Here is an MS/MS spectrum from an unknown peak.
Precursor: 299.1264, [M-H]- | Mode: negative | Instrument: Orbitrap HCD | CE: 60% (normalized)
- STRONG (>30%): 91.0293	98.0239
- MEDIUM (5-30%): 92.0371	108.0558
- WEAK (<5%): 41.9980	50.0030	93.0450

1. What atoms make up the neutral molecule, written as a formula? C14H16N6O2
2. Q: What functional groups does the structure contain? amide
3. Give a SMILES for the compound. O=C(CCC(=O)NN=Cc1ccc[nH]1)NN=Cc1ccc[nH]1
